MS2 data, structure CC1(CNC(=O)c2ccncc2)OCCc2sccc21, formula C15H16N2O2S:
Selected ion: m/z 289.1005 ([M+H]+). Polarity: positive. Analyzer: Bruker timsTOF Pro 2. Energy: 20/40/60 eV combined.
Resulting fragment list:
# m/z | Rel. Int. % | Annotation
79.0418 | 20 | C5H5N+
80.0492 | 8 | C5H6N+
123.0559 | 6 | C6H7N2O+
135.0262 | 4 | C8H7S+
137.0714 | 12 | C7H9N2O+
149.0424 | 5 | C9H9S+
153.0376 | 62 | C8H9OS+
289.1012 | 100 | C15H17N2O2S+
